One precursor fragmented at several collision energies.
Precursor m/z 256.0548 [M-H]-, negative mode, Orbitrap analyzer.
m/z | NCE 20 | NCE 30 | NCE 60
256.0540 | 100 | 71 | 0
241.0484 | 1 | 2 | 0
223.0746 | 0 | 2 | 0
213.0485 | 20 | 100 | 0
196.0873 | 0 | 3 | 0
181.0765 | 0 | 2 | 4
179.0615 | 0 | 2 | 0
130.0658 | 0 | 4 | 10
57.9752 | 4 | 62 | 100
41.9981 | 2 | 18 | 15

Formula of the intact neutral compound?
C13H11N3OS
Which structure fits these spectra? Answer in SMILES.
CC1=Nc2ccccc2C1=Cc1[nH]c(=S)[nH]c1O
Name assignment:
PKG drug G1
